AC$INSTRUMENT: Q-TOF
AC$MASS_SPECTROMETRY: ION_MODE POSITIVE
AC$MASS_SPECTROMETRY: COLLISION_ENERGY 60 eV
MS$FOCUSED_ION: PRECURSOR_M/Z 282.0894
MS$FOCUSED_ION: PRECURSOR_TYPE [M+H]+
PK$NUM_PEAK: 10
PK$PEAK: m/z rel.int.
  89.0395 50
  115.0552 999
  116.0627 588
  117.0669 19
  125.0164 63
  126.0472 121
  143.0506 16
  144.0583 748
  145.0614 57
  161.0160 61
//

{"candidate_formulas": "C14H16ClNO3 (+0.9 ppm), C12H12FN3O4 (+3.3 ppm), C7H12F5N3O3 (+8.0 ppm); 31 CHNOPSFCl formulas within 10 ppm", "formula": "C14H16ClNO3", "fragments": "161.0160 C10H6Cl+, 126.0472 C10H6+, 125.0164 C7H6Cl+, 116.0627 C9H8+, 115.0552 C9H7+", "diagnostic_ions": "125.0164 = chlorobenzyl", "rdbe": "7", "smiles": "CC(CNC(=O)C1CC1c1ccccc1Cl)C(=O)O", "name": "3-{[2-(2-chlorophenyl)cyclopropyl]formamido}-2-methylpropanoic acid"}
